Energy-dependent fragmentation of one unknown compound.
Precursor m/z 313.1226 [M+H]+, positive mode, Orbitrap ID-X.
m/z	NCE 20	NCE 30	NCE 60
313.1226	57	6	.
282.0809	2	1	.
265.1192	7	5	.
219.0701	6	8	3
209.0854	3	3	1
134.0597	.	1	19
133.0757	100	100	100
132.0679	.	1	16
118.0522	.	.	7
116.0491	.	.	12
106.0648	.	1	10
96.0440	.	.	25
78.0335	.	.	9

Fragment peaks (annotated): 133.0757 C8H9N2+; 132.0679 C8H8N2+; 116.0491 C8H6N+; 106.0648 C7H8N+
Molecular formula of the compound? C15H16N6S
SMILES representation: CSc1ncc(C#N)c(N(C)C2CN(c3ccccn3)C2)n1
Library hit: 4-{methyl[1-(pyridin-2-yl)azetidin-3-yl]amino}-2-(methylsulfanyl)pyrimidine-5-carbonitrile
